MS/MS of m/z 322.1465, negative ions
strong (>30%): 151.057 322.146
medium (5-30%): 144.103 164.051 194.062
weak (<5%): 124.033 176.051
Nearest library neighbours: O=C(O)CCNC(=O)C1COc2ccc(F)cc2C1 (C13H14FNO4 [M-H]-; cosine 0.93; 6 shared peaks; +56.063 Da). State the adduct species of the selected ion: [M-H]-. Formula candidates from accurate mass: C17H22FNO4 (+1.5 ppm), C15H24F3NOS (+2.2 ppm), C15H27F2NS2 (-4.7 ppm); 32 CHNOPSFCl formulas within 10 ppm. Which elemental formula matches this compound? C17H22FNO4. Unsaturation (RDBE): 7. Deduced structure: CCC(CC)(CNC(=O)C1COc2cc(F)ccc2C1)C(=O)O. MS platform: Bruker timsTOF Pro 2. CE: 20/40/60 eV combined. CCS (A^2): 179.5.
